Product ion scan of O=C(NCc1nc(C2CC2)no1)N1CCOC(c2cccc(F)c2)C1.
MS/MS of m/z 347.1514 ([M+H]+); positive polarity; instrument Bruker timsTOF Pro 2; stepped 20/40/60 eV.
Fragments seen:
72.0450	7 (C3H6NO+)
109.0433	23 (C7H6F+)
136.0571	7 (C8H7FN+)
137.0674	7
138.0718	7 (C8H9FN+)
146.0442	13
147.0586	6
162.0724	12 (C10H9FN+)
164.0883	11 (C10H11FN+)
166.0625	22
180.0832	8 (C10H11FNO+)
182.0987	100 (C10H13FNO+)
190.0673	8 (C11H9FNO+)
208.0780	85 (C11H11FNO2+)
237.1040	8 (C12H14FN2O2+)
347.1520	56 (C17H20FN4O3+)
